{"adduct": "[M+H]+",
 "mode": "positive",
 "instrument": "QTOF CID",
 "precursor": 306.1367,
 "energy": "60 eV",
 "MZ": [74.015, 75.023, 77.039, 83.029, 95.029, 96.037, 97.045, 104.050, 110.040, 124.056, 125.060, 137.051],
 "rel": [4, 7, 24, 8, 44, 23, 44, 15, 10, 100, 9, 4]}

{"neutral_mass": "305.1288", "fragments": "124.056 C7H7FN+; 97.045 C6H6F+; 96.037 C6H5F+; 95.029 C6H4F+; 77.039 C6H5+", "diagnostic_ions": "77.039 = phenyl", "formula": "C14H16FN5O2", "groups": "amide; benzene ring; aryl fluoride", "smiles": "O=C(Cn1nnnc1C1CCOCC1)Nc1cccc(F)c1", "name": "N-(3-fluorophenyl)-2-[5-(oxan-4-yl)-1H-1,2,3,4-tetrazol-1-yl]acetamide"}
